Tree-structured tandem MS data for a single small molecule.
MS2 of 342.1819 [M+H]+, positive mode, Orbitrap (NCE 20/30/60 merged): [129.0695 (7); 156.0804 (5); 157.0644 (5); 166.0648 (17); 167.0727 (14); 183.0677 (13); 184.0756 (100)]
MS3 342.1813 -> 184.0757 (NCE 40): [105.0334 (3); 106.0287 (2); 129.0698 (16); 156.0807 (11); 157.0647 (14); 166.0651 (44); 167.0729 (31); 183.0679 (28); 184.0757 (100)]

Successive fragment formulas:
C19H24N3O3+ -(C7H14N2O2)-> C12H10NO+
Formula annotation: C19H23N3O3. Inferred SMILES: O=C(c1c[nH]cc1Cc1ccccc1)N1CCN(C(=O)COC)CC1.
